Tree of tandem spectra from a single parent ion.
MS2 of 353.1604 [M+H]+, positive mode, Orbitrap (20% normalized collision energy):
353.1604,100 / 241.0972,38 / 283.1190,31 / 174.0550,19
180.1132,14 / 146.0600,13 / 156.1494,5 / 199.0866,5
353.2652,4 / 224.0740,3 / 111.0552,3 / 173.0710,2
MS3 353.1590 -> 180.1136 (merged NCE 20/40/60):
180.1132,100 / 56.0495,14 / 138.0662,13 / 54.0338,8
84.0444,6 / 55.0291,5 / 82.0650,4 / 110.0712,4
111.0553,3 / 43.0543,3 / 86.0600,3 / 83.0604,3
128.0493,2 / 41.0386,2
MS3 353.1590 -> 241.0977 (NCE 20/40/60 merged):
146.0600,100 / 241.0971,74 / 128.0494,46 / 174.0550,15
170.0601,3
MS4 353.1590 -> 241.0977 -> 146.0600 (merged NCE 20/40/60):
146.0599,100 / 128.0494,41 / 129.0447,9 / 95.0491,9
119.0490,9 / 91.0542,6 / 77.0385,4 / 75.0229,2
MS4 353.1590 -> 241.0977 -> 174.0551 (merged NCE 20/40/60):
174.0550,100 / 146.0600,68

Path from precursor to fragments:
C19H21N4O3+ -(C10H7NO2)-> C9H14N3O+
C19H21N4O3+ -(C5H8N2O)-> C14H13N2O2+
FORMULA: C19H20N4O3
SMILES: CC(C)c1nc(C2CN(C(=O)c3ccc4ccccc4n3)CCO2)no1
